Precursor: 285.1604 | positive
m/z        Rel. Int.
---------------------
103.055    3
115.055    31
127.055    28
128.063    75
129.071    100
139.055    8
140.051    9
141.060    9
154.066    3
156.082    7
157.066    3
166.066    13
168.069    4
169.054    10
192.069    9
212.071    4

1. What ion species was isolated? [M+H]+
2. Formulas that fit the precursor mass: C11H26Cl2N4 (-1.2 ppm), C8H22FN6O2P (+1.9 ppm), C17H20N2O2 (+2.3 ppm), C11H25ClN2O4 (+10.0 ppm); 23 CHNOPSFCl formulas within 10 ppm
3. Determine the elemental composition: C17H20N2O2
4. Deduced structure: c1cccc(-c2cc(C(=O)NC(C)CC)c(=O)[nH]c2C)c1
5. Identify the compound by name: N-(butan-2-yl)-6-methyl-2-oxo-5-phenyl-1,2-dihydropyridine-3-carboxamide
6. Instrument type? Bruker timsTOF Pro 2
7. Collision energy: 60 eV
8. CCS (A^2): 172.1
